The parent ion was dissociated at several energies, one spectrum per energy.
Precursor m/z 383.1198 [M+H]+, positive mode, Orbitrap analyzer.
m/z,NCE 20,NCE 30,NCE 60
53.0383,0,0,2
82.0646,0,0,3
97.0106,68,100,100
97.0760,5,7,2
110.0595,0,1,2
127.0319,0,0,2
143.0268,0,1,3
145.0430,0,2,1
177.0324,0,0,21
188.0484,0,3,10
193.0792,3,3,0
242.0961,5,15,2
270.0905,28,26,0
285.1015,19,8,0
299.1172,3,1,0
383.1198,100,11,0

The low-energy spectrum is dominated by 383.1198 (C16H23N4O3S2+), the high-energy spectrum by 97.0106 (C5H5S+).
Question: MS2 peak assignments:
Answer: 285.1015 C11H17N4O3S+; 270.0905 C11H16N3O3S+; 242.0961 C10H16N3O2S+; 188.0484 C6H10N3O2S+; 97.0106 C5H5S+
Question: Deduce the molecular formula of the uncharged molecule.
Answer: C16H22N4O3S2
Question: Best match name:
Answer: 1-[(1-ETHYL-1H-IMIDAZOL-4-YL)SULFONYL]-N-[(THIOPHEN-2-YL)METHYL]PIPERIDINE-4-CARBOXAMIDE
Question: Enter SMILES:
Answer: CCn1cnc(S(=O)(=O)N2CCC(C(=O)NCc3cccs3)CC2)c1
